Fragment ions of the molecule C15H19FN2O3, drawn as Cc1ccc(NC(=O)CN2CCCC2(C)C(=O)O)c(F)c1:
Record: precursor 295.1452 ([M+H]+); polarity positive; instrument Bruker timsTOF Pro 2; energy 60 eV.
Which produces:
Mass	height	assignment
77.0390	0.052	C6H5+
80.0499	0.054	C5H6N+
81.0579	0.055	C5H7N+
82.0657	0.119	C5H8N+
84.0812	1.000	C5H10N+
94.0660	0.066
96.0812	0.619	C6H10N+
109.0451	0.079	C7H6F+
111.0605	0.053	C7H8F+
114.0915	0.440	C6H12NO+
124.0756	0.050	C7H10NO+
138.0718	0.135	C8H9FN+
